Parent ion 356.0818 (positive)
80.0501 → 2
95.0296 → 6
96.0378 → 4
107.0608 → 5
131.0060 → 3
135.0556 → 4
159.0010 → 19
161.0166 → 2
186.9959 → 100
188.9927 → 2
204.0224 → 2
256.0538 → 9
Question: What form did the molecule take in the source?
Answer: [M+H]+
Question: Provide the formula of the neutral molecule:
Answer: C15H15ClFN3O4
Question: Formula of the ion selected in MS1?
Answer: C15H16ClFN3O4+
Question: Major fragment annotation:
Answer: 256.0538 C12H12ClFNO2+; 186.9959 C8H5ClFO2+; 159.0010 C7H5ClFO+; 135.0556 C7H7N2O+; 131.0060 C6H5ClF+; 107.0608 C6H7N2+; 95.0296 C6H4F+
Question: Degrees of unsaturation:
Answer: 9
Question: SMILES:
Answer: COc1cc(Cl)c(F)c(C(=O)NC2COCC2Oc2cn[nH]c2)c1
Question: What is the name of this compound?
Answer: 3-chloro-2-fluoro-5-methoxy-N-[(3S,4S)-4-(1H-pyrazol-4-yloxy)oxolan-3-yl]benzamide
Question: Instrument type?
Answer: Bruker timsTOF Pro 2
Question: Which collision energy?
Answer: 40 eV
Question: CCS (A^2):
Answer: 176.2
